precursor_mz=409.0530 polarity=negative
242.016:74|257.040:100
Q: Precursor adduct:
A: [M+HCOO]-
Q: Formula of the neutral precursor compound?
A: C16H16N2O4S2
Q: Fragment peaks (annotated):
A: 257.040 C13H9N2O2S-
Q: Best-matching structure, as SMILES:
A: COc1ccc(-c2cc3ncn(CCS(C)(=O)=O)c(=O)c3s2)cc1
Q: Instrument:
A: Bruker timsTOF Pro 2
Q: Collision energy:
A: 40 eV
Q: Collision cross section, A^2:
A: 201.1
